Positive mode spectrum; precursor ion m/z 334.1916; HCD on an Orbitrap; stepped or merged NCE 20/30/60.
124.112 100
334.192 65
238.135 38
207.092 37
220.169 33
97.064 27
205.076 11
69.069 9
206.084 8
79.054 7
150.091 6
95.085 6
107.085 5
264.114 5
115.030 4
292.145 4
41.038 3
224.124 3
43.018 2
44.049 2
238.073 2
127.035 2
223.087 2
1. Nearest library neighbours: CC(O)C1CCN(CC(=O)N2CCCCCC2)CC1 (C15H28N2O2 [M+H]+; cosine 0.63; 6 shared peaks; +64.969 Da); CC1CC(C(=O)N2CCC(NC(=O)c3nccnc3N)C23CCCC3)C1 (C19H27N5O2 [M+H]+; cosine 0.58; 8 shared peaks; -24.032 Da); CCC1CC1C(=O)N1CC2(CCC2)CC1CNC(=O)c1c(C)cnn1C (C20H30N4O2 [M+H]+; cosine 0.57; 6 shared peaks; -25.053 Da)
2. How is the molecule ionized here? [M+H]+
3. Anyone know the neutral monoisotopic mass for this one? 333.1853
4. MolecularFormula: C18H24FN3O2
5. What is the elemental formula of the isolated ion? C18H25FN3O2+
6. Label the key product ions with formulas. 238.135 C12H17FN3O+, 220.169 C14H22NO+, 150.091 C9H12NO+, 124.112 C8H14N+, 97.064 C6H9O+, 95.085 C7H11+, 79.054 C6H7+, 69.069 C5H9+
7. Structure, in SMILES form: CC1(C)CC1C(=O)N1CC2CCCC2(COc2ncc(F)cn2)C1
